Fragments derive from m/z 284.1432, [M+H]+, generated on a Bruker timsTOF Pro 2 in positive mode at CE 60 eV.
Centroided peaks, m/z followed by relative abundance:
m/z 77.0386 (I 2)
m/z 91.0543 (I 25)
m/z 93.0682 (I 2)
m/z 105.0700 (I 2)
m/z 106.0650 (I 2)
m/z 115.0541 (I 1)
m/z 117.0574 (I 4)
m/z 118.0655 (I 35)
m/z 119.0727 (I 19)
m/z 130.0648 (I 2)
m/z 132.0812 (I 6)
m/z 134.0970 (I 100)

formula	C13H21N3O2S
smiles	Cc1ccccc1N1CCN(S(=O)(=O)N(C)C)CC1
